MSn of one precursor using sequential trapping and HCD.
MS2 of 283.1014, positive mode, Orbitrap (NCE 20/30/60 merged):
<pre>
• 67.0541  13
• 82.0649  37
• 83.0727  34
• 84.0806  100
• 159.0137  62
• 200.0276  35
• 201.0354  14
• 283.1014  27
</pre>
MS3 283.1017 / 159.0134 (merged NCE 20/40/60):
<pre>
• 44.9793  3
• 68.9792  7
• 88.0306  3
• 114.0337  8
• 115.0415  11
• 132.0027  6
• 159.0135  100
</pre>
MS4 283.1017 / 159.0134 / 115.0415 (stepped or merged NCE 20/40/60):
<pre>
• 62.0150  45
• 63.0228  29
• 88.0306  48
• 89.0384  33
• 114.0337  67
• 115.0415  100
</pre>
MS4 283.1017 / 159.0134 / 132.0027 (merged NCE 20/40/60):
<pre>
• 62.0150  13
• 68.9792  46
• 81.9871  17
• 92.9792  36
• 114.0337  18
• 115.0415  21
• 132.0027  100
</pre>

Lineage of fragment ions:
C15H15N4S+, minus C6H10N3 gives C9H5NS+, minus CS gives C8H5N+
C15H15N4S+, minus C6H10N3 gives C9H5NS+, minus CHN gives C8H4S+
What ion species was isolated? [M+H]+. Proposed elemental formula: C15H14N4S. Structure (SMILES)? N#Cc1ccc(-c2csc(NN=C3CCCC3)n2)cc1. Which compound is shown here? Remodelin.
